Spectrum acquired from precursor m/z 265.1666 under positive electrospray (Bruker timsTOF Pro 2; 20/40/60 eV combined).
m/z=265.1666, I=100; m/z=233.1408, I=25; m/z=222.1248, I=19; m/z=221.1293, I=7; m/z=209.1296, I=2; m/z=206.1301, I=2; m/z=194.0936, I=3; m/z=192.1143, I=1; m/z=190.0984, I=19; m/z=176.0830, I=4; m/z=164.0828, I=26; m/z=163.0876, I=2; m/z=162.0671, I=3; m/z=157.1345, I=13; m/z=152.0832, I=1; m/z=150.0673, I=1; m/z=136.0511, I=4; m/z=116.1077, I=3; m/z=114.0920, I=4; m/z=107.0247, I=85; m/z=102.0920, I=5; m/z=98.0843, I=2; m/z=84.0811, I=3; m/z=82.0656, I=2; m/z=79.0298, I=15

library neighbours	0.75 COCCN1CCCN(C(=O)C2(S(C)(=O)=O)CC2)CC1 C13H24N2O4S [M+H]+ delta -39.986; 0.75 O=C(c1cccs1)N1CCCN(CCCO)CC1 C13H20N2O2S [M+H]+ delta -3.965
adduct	[M+H]+
formula	C13H20N4O2
precursor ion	C13H21N4O2+
fragments	233.1408 C12H17N4O+; 164.0828 C8H10N3O+; 107.0247 C5H3N2O+
smiles	COCCN1CCCN(C(=O)c2cncnc2)CC1
